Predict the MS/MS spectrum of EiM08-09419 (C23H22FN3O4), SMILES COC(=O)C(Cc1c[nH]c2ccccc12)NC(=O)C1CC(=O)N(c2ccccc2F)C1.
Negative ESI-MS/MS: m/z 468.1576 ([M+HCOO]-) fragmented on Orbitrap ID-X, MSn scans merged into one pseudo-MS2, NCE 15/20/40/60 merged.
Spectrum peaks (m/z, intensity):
422.1495 ... 412 C23H21FN3O4- | 299.1016 ... 403 C16H15N2O4- | 293.0924 ... 318 C17H13N2O3- | 261.0665 ... 143 | 170.0449 ... 999 C7H8NO4- | 138.0189 ... 956 | 124.0398 ... 183 C6H6NO2- | 110.0242 ... 118 C5H4NO2- | 98.0243 ... 278 C4H4NO2- | 95.0133 ... 230 C5H3O2- | 41.9982 ... 104 CNO- | 41.0030 ... 107 C2HO-
